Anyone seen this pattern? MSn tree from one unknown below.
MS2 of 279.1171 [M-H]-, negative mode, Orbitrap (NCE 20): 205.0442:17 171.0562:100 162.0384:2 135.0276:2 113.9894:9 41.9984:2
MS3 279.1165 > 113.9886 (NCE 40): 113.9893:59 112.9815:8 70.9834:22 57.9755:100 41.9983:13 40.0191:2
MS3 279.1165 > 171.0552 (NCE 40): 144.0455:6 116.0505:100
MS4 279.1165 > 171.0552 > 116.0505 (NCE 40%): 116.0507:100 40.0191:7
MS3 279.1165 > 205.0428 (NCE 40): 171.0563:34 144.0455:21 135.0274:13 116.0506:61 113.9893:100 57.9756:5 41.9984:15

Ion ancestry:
C14H19N2O2S- -(C11H17O)-> C3H2N2OS-
C14H19N2O2S- -(C4H10O)-> C10H9N2OS-
Q: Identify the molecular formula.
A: C14H20N2O2S
Q: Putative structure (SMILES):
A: CC(C)(C)OC(=O)NC(Cc1ccccc1)C(N)=S
